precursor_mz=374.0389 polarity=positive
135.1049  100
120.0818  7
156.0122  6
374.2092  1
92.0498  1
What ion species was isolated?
[M+H]+
Identify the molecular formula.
C16H17Cl2NO3S
Which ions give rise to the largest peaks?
156.0122 C6H6NO2S+; 135.1049 C9H13N+; 120.0818 C8H10N+
Proposed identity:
3,4-dichloro-2-methoxy-N-[2-(propan-2-yl)phenyl]benzene-1-sulfonamide
Annotated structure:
COc1c(S(=O)(=O)Nc2ccccc2C(C)C)ccc(Cl)c1Cl
MS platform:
Bruker timsTOF Pro 2
Energy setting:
20 eV
Collision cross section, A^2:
192.2
